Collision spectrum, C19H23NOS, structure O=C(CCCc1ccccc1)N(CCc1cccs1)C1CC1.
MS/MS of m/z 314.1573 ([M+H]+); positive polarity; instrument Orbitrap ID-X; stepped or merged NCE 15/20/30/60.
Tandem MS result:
less abundant (5 to 30%): m/z 147.0803 [C10H11O+]; 129.0700 [C10H9+]; 58.0649 [C3H8N+]; 204.1384 [C13H18NO+]
abundant (over 30%): m/z 168.0841 [C9H14NS+]; 111.0262 [C6H7S+]; 70.0649 [C4H8N+]; 91.0542 [C7H7+]
